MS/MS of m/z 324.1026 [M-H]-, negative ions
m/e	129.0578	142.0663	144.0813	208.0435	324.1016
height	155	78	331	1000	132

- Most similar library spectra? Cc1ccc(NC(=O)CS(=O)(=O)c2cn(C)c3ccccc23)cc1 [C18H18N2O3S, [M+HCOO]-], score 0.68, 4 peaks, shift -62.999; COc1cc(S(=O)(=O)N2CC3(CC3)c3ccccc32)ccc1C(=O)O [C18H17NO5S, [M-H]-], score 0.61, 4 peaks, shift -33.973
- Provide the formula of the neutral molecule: C14H19N3O4S
- Product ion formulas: 208.0435 C10H10NO2S-; 144.0813 C10H10N-; 142.0663 C10H8N-
- In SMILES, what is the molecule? CNC(=O)C(CO)NS(=O)(=O)c1c(C)n(C)c2ccccc12
- Which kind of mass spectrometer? Bruker timsTOF Pro 2
- Collision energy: stepped 20/40/60 eV
- Collision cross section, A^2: 184.6
